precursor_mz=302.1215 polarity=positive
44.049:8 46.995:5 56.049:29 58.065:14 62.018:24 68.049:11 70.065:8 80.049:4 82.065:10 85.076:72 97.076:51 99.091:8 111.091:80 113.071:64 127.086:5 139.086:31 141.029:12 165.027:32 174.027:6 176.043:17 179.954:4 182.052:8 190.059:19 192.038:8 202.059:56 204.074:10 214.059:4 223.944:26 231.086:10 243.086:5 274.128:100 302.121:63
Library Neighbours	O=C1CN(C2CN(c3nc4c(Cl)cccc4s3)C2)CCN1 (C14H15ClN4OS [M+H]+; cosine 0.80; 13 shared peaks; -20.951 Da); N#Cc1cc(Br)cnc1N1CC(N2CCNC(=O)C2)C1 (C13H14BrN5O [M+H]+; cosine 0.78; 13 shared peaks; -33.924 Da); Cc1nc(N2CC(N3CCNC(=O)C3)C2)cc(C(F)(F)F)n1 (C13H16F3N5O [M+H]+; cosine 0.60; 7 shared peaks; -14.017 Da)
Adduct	[M+H]+
Candidate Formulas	C11H18F3NO5 (+1.7 ppm), C9H15N7O5 (+2.5 ppm), C12H14F3N5O (-2.7 ppm), C12H20ClN5S (+4.7 ppm); 16 CHNOPSFCl formulas within 5 ppm
Formula	C12H14F3N5O
Fragments	274.128 C11H15F3N5+, 111.091 C6H11N2+, 85.076 C4H9N2+
Rdbe	7
Smiles	O=C1CN(C2CN(c3nccc(C(F)(F)F)n3)C2)CCN1
Instrument	Orbitrap ID-X
Collision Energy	merged NCE 20/30/60
